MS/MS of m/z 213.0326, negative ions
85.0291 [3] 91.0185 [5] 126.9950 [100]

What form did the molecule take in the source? [M-H]-
Exact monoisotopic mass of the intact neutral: 214.0397
Suggest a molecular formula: C10H11ClO3
Main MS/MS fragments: 126.9950 C6H4ClO-, 91.0185 C6H3O-, 85.0291 C4H5O2-
What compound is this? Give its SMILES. CC(C)(Oc1ccc(Cl)cc1)C(=O)O
What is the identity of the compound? clofibric acid
Which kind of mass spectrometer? Orbitrap ID-X
Which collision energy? NCE 60
